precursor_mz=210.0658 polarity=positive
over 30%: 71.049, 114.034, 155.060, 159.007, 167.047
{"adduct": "[M+H-H2O]+", "formula": "C12H9N3O2", "groups": "carboxylic acid, nitrile, benzene ring, pyrazole", "smiles": "Cc1cc(C(=O)O)nn1-c1cccc(C#N)c1", "instrument": "Orbitrap ID-X", "collision_energy": "NCE 45"}
